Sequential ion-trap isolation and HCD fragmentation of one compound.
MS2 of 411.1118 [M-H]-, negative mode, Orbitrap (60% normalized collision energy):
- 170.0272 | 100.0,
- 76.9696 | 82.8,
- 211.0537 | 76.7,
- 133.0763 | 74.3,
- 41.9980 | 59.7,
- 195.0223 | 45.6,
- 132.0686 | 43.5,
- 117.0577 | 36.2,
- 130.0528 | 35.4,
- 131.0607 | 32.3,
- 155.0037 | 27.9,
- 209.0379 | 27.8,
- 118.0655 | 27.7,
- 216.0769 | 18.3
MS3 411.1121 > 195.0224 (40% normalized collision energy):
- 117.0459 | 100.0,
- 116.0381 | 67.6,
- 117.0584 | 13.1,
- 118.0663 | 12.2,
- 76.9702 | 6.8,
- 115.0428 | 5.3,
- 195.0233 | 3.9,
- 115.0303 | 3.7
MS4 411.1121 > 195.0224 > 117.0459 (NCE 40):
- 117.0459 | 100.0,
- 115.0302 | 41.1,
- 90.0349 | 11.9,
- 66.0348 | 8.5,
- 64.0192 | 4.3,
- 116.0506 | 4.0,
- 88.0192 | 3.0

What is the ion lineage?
C20H19N4O4S- -(C12H12N2O2)-> C8H7N2O2S-
What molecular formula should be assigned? C20H20N4O4S. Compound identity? N-(4-{N-[(5-methyl-3-phenyl-4-isoxazolyl)carbonyl]ethanehydrazonoyl}phenyl)methanesulfonamide. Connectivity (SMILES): c1cccc(-c2noc(C)c2C(=O)NN=C(C)c2ccc(NS(C)(=O)=O)cc2)c1.
